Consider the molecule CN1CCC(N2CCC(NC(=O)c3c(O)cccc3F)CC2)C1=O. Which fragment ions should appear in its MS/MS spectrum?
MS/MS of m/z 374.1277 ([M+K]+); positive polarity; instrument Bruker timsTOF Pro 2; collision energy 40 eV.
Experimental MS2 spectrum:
82.065 100 C5H8N+
99.094 27
113.072 17
125.071 47 C6H9N2O+
137.017 22
139.087 25 C7H11N2O+
153.103 46
Ion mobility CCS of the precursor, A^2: 186.6
